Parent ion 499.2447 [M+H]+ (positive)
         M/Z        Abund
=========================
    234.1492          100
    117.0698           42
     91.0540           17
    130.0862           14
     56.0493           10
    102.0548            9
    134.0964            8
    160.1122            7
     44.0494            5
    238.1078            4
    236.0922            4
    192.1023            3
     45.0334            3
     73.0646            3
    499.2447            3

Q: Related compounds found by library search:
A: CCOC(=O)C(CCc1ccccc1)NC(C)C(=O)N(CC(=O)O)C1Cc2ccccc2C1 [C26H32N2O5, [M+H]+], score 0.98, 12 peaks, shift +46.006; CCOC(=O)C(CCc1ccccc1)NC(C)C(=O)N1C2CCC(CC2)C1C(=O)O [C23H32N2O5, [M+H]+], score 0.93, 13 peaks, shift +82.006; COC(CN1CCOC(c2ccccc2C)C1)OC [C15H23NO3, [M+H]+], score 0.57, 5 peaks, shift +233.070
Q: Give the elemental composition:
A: C27H34N2O7
Q: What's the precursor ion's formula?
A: C27H35N2O7+
Q: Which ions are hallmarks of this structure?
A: 91.0540 = benzyl/tropylium
Q: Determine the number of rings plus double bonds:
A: 12
Q: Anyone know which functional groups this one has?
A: carboxylic acid, ester, amide, methoxy, secondary amine, benzene ring
Q: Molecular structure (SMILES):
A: CCOC(=O)C(CCc1ccccc1)NC(C)C(=O)N1Cc2cc(OC)c(OC)cc2CC1C(=O)O
Q: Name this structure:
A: Moexipril
Q: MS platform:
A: Orbitrap ID-X
Q: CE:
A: merged NCE 20/30/60
